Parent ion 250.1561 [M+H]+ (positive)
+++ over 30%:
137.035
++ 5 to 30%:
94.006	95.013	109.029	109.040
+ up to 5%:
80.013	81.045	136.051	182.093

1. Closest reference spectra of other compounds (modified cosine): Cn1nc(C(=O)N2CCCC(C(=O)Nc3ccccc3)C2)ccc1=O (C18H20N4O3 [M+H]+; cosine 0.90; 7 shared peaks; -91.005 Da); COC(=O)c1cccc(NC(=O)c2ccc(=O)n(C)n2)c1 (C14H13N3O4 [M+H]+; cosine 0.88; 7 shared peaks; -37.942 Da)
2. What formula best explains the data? C13H19N3O2
3. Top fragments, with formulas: 137.035 C6H5N2O2+, 136.051 C6H6N3O+, 109.040 C5H5N2O+
4. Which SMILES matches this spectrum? CCN(C(=O)c1ccc(=O)n(C)n1)C1CCCC1
5. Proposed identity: N-cyclopentyl-N-ethyl-1-methyl-6-oxo-1,6-dihydropyridazine-3-carboxamide
6. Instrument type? Bruker timsTOF Pro 2
7. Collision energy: 40 eV
8. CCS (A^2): 158.8
